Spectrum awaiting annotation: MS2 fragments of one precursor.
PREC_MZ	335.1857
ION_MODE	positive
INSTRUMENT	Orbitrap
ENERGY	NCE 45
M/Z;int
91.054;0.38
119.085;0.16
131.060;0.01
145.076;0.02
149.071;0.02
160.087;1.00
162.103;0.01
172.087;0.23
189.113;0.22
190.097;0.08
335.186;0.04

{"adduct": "[M+H]+", "neutral_mass": "334.1794", "precursor_ion": "C20H23N4O+", "fragments": "189.113 C10H13N4+; 172.087 C10H10N3+; 160.087 C9H10N3+; 119.085 C9H11+; 91.054 C7H7+", "diagnostic_ions": "91.054 = benzyl/tropylium", "formula": "C20H22N4O", "rdbe": "12", "groups": "amide, benzene ring, pyrazole, pyrimidine", "smiles": "CCC(C(=O)N1CCc2c(cnc3cc(C)nn23)C1)c1ccccc1"}
